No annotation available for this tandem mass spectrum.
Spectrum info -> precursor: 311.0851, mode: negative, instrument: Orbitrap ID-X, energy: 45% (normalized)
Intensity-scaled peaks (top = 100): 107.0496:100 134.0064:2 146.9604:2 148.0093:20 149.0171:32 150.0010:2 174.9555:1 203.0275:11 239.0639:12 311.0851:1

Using [M-H]-, the arithmetic 311.0851 + 1.0073 gives 312.0924 Da for M.
formula_candidates=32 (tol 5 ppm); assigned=C17H16N2O2S; error=-2.8 ppm; rdbe=11
Observed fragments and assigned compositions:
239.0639 C14H11N2S-, loss of C3H4O2
203.0275 C10H7N2OS-, loss of C7H8O
149.0171 C7H5N2S-, loss of C10H10O2
148.0093 C7H4N2S-, loss of C10H11O2
107.0496 C7H7O-, loss of C10H8N2OS
Each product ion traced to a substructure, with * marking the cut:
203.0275 *C(C)C(=O)Nc1nc2ccccc2s1
149.0171 *Nc1nc2ccccc2s1
148.0093 *Nc1nc2ccccc2s1
107.0496 *Oc1ccccc1C
All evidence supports C17H16N2O2S with the connectivity Cc1ccccc1OC(C)C(=O)Nc1nc2ccccc2s1.
